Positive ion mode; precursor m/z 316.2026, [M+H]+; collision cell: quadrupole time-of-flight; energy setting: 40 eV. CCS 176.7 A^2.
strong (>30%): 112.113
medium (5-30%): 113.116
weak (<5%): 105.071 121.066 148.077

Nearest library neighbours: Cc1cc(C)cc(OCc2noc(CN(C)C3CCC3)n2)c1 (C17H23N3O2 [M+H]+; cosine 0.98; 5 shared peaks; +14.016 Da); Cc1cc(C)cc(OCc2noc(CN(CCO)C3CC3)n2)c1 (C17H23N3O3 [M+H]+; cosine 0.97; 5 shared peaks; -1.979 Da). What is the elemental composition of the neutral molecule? C18H25N3O2. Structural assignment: Cc1cc(C)cc(OCc2noc(CN(C)C3CCCC3)n2)c1. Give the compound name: N-({3-[(3,5-dimethylphenoxy)methyl]-1,2,4-oxadiazol-5-yl}methyl)-N-methylcyclopentanamine.
